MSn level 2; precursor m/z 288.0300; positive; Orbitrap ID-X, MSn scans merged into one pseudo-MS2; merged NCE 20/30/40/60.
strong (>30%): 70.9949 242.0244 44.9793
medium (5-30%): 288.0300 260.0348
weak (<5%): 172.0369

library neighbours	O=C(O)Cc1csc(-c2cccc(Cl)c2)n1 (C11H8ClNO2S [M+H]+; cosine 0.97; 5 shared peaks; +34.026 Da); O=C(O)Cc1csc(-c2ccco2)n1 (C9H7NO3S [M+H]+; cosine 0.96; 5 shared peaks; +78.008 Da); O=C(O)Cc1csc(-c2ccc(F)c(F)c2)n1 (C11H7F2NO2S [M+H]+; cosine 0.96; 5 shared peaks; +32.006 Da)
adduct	[M+H]+
neutral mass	287.0228
candidate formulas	C12H8F3NO2S (-0.2 ppm), C10H11ClN3O3P (+0.2 ppm), C10H5N7O2S (+0.6 ppm), C8H14ClNO6S (-1.1 ppm), C8H7FN5O4P (+2.6 ppm); 21 CHNOPSFCl formulas within 5 ppm
formula	C12H8F3NO2S
precursor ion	C12H9F3NO2S+
fragments	260.0348 C11H9F3NOS+; 242.0244 C11H7F3NS+
smiles	O=C(O)Cc1csc(-c2cccc(C(F)(F)F)c2)n1
